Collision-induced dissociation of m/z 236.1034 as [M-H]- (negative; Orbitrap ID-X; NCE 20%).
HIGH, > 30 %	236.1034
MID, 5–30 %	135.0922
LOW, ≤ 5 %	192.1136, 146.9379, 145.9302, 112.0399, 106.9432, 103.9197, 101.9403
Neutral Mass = 237.1113
Formula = C11H15N3O3
Precursor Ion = C11H14N3O3-
Fragments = 135.0922 C8H11N2-
Groups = carboxylic acid; lactam; pyrazole
Smiles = Cc1c(C2C(C(=O)O)CC(=O)N2C)cnn1C
